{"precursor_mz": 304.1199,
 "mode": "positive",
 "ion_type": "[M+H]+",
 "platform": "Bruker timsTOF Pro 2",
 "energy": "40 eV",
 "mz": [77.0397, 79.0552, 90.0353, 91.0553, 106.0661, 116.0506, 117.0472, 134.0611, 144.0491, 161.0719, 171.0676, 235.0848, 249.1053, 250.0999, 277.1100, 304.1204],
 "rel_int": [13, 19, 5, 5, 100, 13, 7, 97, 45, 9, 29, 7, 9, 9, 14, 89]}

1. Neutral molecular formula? C17H13N5O
2. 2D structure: Cc1ccc2ncnc(Oc3ccc(-n4cncn4)cc3)c2c1
